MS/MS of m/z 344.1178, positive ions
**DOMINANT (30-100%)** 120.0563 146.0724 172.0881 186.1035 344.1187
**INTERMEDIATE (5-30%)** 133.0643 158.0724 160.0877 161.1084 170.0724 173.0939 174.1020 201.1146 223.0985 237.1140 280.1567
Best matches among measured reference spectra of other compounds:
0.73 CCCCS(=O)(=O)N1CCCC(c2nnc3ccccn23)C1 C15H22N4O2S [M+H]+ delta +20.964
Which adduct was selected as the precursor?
[M+H]+
What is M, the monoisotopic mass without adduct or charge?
343.1103
MolecularFormula:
C16H17N5O2S
Fragment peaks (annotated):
201.1146 C11H13N4+; 186.1035 C11H12N3+; 174.1020 C10H12N3+; 172.0881 C10H10N3+; 170.0724 C10H8N3+; 160.0877 C9H10N3+; 146.0724 C8H8N3+; 120.0563 C6H6N3+
Annotation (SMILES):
O=S(=O)(c1ccccn1)N1CCCC(c2nnc3ccccn23)C1
MS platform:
Bruker timsTOF Pro 2
Which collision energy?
40 eV
Collision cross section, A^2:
172.4
